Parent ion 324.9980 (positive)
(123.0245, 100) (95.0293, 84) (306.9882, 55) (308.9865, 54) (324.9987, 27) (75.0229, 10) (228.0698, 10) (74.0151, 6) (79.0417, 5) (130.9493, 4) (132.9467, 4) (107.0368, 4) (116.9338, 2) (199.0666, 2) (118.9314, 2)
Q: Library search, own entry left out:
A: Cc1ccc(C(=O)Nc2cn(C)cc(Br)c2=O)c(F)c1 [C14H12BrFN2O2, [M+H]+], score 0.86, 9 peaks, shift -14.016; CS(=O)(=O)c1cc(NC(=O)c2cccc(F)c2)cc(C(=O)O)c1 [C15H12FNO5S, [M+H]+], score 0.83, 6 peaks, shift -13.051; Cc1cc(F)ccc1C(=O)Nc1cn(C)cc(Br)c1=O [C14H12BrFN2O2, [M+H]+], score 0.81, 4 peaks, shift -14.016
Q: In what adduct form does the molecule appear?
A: [M+H]+
Q: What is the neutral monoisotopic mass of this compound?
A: 323.9910
Q: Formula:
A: C13H10BrFN2O2
Q: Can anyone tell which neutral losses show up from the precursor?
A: H2O (water) to 306.9882
Q: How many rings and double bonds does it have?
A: 9
Q: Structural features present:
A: amide, benzene ring, pyridine, aryl fluoride, aryl bromide
Q: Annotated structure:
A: Cn1cc(Br)c(=O)c(NC(=O)c2cccc(F)c2)c1
Q: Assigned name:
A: N-(5-bromo-1-methyl-4-oxo-1,4-dihydropyridin-3-yl)-3-fluorobenzamide
Q: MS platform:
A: Bruker timsTOF Pro 2
Q: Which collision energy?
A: stepped 20/40/60 eV
Q: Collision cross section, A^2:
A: 162.0
